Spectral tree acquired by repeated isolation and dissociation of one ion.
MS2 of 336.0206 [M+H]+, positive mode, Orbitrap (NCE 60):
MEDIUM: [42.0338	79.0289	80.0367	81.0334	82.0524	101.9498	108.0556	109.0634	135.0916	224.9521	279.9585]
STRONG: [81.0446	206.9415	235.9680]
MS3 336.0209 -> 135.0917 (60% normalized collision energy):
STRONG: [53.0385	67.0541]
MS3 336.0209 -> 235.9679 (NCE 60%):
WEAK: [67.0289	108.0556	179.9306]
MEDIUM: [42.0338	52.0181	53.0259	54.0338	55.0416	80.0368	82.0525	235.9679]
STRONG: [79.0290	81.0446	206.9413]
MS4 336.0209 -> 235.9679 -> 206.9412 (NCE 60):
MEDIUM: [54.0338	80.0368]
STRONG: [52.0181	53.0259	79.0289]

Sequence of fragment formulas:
C10H15IN3O2+ -(C5H8O2)-> C5H7IN3+ -(CH3N)-> C4H4IN2+
1. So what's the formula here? C10H14IN3O2
2. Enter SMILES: C1c2c(I)n[nH]c2CN1C(=O)OC(C)(C)C
